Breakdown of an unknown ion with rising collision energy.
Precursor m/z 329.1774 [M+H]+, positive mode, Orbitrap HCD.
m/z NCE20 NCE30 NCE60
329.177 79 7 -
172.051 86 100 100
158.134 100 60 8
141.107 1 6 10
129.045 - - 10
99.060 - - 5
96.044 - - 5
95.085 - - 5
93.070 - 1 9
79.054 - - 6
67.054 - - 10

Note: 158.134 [C9H17FN+] is the top peak at low CE, replaced by 172.051 [C9H6N3O+] once the energy is high.
1. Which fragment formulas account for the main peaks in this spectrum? 172.051 C9H6N3O+, 158.134 C9H17FN+, 141.107 C9H14F+, 129.045 C8H5N2+, 67.054 C5H7+
2. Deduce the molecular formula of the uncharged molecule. C18H21FN4O
3. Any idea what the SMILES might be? O=C(Nc1cc2ccccc2nn1)N1C2CCC1CC(CCF)C2
4. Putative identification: N-(cinnolin-3-yl)-3-(2-fluoroethyl)-8-azabicyclo[3.2.1]octane-8-carboxamide
